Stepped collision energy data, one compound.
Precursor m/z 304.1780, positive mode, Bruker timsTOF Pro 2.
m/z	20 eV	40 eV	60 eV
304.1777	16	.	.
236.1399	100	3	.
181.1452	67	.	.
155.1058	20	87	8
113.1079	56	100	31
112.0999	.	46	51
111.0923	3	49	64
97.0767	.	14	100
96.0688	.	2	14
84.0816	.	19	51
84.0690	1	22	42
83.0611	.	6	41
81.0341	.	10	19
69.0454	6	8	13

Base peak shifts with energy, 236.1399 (C12H18N3O2+) first, then 97.0767 (C5H9N2+) at the top of the ramp.
Adduct: [M+H]+
Fragments: 236.1399 C12H18N3O2+, 181.1452 C9H17N4+, 113.1079 C6H13N2+, 112.0999 C6H12N2+, 111.0923 C6H11N2+, 97.0767 C5H9N2+, 96.0688 C5H8N2+, 84.0816 C5H10N+
Formula: C15H21N5O2
Smiles: CCN1CCN(C(=O)NCc2ccoc2)CC1c1ncc[nH]1
